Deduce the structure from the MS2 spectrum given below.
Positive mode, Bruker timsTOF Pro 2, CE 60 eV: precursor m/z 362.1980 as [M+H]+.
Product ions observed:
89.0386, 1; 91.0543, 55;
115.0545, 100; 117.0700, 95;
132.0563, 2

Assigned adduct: [M+H]+. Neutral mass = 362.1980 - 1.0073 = 361.1907 Da.
Taking C21H23N5O from the 43 candidates at 10 ppm (+1.3 ppm error, RDBE 13).
MS2 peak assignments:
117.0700 C9H9+, loss of C12H15N5O
115.0545 C9H7+, loss of C12H17N5O
91.0543 C7H7+, loss of C14H17N5O; benzyl/tropylium
The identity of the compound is Cc1[nH]nc2ncc(C(=O)N3CCN(CC=Cc4ccccc4)CC3)cc12, formula C21H23N5O.
